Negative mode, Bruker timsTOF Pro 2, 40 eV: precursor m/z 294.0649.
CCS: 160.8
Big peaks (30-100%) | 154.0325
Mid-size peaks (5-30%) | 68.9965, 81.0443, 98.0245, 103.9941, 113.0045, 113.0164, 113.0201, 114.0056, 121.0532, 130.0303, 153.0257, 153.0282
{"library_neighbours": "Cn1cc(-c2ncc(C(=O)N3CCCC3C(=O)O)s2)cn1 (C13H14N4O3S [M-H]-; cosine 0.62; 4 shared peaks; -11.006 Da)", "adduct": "[M-H]-", "neutral_mass": "295.0715", "candidate_formulas": "C8H15Cl2N7O (+2.2 ppm), C9H12F3N5OS (+2.4 ppm), C10H15ClFN3O4 (-4.5 ppm), C19H9N3O (-8.1 ppm), C11H11ClFN7 (-9.1 ppm); 44 CHNOPSFCl formulas within 10 ppm", "formula": "C9H12F3N5OS", "fragments": "103.9941 C3F2NO-; 68.9965 CF3-", "groups": "amide; thioether; trifluoromethyl", "smiles": "Nc1nnc(SCC(=O)NCC(F)(F)F)n1CC=C", "name": "2-{[5-amino-4-(prop-2-en-1-yl)-4H-1,2,4-triazol-3-yl]sulfanyl}-N-(2,2,2-trifluoroethyl)acetamide"}
